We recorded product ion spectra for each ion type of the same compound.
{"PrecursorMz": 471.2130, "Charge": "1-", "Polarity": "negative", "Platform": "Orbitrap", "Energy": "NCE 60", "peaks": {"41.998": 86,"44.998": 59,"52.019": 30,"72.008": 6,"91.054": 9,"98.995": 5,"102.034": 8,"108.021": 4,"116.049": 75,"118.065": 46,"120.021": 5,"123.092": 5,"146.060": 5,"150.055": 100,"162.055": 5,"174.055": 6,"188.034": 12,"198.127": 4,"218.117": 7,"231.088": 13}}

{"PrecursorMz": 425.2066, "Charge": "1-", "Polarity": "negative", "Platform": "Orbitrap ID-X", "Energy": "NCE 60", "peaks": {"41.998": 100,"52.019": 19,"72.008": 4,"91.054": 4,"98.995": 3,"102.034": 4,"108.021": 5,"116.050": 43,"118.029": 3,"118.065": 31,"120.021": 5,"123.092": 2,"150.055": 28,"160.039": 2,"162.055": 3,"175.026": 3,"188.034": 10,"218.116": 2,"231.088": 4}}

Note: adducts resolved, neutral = 426.2148 from 471.2130 as [M+HCOO]-; 426.2139 from 425.2066 as [M-H]-.
Question: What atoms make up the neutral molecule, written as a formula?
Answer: C24H30N2O5
Question: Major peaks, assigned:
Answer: from the [M+HCOO]- precursor, 150.055 C8H8NO2-, 118.065 C8H8N-, 116.049 C8H6N-, 44.998 CHO2-, 41.998 CNO-
Question: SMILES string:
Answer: COC(=O)C(Cc1ccccc1)NC(=O)C(CC(C)C)NC(=O)c1ccc(OC)cc1
